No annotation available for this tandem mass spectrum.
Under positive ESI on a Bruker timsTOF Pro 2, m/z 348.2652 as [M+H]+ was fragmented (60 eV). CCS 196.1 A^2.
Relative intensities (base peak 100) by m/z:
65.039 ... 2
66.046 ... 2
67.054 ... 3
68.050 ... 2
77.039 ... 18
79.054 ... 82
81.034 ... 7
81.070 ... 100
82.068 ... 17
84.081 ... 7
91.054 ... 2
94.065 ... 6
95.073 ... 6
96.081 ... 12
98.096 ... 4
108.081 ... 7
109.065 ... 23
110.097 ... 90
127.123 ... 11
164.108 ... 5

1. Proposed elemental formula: C20H33N3O2
2. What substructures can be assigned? amide, tertiary amine, piperidine
3. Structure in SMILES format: CN(CC1CC1)C(=O)CN1CCC(CNC(=O)C2CC23CCC3)CC1
